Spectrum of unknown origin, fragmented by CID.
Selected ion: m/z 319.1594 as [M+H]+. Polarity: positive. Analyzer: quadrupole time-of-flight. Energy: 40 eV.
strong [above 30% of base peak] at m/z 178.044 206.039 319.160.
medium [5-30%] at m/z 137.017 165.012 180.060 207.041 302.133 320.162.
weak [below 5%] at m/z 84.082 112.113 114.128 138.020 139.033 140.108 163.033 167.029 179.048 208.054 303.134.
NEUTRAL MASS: 318.1514
PRECURSOR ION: C16H23N4OS+
FRAGMENTS: 302.133 C16H20N3OS+, 206.039 C9H8N3OS+, 178.044 C8H8N3S+
NEUTRAL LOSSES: H3N (ammonia) to 302.133
FORMULA: C16H22N4OS
RDBE: 8
GROUPS: amide; thiophene; pyrimidine
SMILES: Cc1nc(N)c2c(C)c(C(=O)N3CCCCC(C)C3)sc2n1
